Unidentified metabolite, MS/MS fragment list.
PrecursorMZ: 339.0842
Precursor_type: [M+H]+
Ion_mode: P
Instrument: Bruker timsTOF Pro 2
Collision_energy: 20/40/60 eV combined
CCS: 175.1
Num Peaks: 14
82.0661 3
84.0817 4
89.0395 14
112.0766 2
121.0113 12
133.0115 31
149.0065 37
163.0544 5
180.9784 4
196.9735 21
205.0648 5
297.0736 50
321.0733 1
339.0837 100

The [M+H]+ assignment implies a neutral mass of 339.0842 - 1.0073 = 338.0769 Da.
With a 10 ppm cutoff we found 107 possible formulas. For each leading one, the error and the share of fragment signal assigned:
C13H12F2N6OS +2.3 ppm, 87%
C9H17F3N2O6S +2.9 ppm, 93%
C15H18N2O3S2 +3.1 ppm, 100%
Taking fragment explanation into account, C15H18N2O3S2 ranks highest (+3.1 ppm; RDBE 8).
Sub-formulas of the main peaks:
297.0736 C13H17N2O2S2+, loss of ketene (C2H2O)
196.9735 C8H5O2S2+, loss of C7H14N2O
180.9784 C8H5OS2+, loss of C7H14N2O2
133.0115 C8H5S+, loss of C7H14N2O3S
84.0817 C5H10N+, loss of C10H9NO3S2
Give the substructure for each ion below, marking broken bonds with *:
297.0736 *N1CCC(CNS(=O)(=O)c2csc3ccccc23)C1
196.9735 *S(=O)(=O)c1csc2ccccc12
133.0115 *c1csc2ccccc12
84.0817 *CC1CCN(*)C1
Our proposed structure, CC(=O)N1CCC(CNS(=O)(=O)c2csc3ccccc23)C1, matches the formula C15H18N2O3S2.
